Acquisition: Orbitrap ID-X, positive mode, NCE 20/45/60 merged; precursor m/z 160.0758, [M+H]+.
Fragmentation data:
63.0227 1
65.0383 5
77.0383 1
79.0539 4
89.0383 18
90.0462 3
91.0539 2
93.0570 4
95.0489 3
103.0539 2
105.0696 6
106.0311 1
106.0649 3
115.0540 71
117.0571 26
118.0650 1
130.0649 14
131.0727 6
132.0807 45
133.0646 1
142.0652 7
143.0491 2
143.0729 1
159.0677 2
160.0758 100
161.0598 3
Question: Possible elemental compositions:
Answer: C10H9NO (+0.7 ppm)
Question: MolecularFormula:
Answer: C10H9NO
Question: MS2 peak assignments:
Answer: 142.0652 C10H8N+, 132.0807 C9H10N+, 131.0727 C9H9N+, 130.0649 C9H8N+, 115.0540 C9H7+
Question: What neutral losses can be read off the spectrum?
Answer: H2O (water) to 142.0652; CO (carbon monoxide) to 132.0807; CH2O (formaldehyde) to 130.0649
Question: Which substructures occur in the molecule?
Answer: aniline nitrogen, benzene ring, furan
Question: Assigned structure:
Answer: Nc1cccc(-c2ccco2)c1
Question: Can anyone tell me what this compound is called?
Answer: 3-(furan-2-yl)aniline
